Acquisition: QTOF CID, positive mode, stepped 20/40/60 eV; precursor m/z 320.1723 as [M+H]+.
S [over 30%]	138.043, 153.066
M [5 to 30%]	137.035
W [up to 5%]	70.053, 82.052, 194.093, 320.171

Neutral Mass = 319.1644
Precursor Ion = C15H22N5O3+
Fragments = 153.066 C7H9N2O2+; 137.035 C6H5N2O2+
Formula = C15H21N5O3
Rdbe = 8
Groups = amide; methoxy; piperidine; pyrazole
Smiles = COc1c(C(=O)N2CCCC(c3nc(C)no3)C2)c(C)nn1C
